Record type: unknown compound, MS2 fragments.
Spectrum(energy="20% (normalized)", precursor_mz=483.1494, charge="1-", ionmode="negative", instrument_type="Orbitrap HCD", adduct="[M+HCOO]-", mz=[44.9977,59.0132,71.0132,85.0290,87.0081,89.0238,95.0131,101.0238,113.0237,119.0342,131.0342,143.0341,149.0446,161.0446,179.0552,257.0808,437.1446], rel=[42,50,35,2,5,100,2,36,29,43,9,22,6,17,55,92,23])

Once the [M+HCOO]- adduct is accounted for, M = 483.1494 - 44.9982 = 438.1512 Da.
A 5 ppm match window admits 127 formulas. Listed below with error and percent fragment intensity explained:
C22H27FO6S -0.1 ppm, 96%
C18H18N10O4 -0.1 ppm, 96%
C21H26O10 -3.2 ppm, 96%
Parsimony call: C21H26O10 (-3.2 ppm, RDBE 9) beats C18H18N10O4, which covers the fragments equally but needs more heteroatom kinds.
Can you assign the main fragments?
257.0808 C15H13O4-, loss of C7H14O8
179.0552 C6H11O6-, loss of C16H16O6
119.0342 C4H7O4-, loss of C18H20O8
89.0238 C3H5O3-, loss of C19H22O9
59.0132 C2H3O2-, loss of C20H24O10; acetate or sugar cross-ring ion
Assign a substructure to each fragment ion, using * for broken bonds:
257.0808 *C1Cc2c(cc3oc(C)cc(=O)c3c2O)OC1(C)C
179.0552 *OC1OC(CO)C(O)C(O)C1O
119.0342 *OC(CO)C(O)C(*)O
What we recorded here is sec-o-Glucosylhamaudol, with formula C21H26O10 and SMILES OC1C(O)C(CO)OC(OC2Cc3c(cc4oc(C)cc(=O)c4c3O)OC2(C)C)C1O.
What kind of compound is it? Organoheterocyclic compounds / Benzopyrans
